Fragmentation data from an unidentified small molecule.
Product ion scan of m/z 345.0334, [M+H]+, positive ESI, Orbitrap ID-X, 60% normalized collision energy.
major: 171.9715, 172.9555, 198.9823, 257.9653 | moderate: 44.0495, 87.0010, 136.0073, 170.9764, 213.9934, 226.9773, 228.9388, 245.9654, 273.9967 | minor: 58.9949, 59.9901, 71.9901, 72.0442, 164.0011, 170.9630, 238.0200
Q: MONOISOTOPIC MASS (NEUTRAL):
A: 344.0265
Q: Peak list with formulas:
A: 257.9653 C9H6Cl2N3S+; 245.9654 C8H6Cl2N3S+; 228.9388 C8H3Cl2N2S+; 213.9934 C8H6Cl2N3+; 44.0495 C2H6N+
Q: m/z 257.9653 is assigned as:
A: C9H6Cl2N3S+
Q: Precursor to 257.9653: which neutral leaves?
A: C4H9NO
Q: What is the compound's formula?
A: C13H14Cl2N4OS
Q: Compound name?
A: 2-{[5-(2,4-dichlorophenyl)-4-ethyl-4H-1,2,4-triazol-3-yl]sulfanyl}-N-methylacetamide
Q: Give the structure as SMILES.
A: CCn1c(SCC(=O)NC)nnc1-c1ccc(Cl)cc1Cl
